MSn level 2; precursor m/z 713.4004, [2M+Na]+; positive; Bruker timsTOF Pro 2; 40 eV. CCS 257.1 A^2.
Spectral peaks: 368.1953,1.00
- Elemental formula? C19H27N3O3
